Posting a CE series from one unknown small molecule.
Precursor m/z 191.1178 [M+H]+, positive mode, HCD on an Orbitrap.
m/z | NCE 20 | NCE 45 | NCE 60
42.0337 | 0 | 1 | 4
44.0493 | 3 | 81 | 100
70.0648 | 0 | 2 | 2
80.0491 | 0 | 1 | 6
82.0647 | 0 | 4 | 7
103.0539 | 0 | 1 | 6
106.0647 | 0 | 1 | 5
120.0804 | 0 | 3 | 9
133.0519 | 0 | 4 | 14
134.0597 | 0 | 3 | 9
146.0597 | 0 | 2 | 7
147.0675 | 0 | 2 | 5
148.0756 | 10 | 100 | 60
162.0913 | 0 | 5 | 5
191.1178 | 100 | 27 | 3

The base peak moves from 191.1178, C11H15N2O+, at the lowest energy to 44.0493, C2H6N+, at the highest.
Fragments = 148.0756 C9H10NO+; 133.0519 C8H7NO+; 44.0493 C2H6N+
Formula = C11H14N2O
Class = Cytisine and derivatives
Smiles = O=c1cccc2n1CC1CNCC2C1
Name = Cytisine
Main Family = Fabaceae
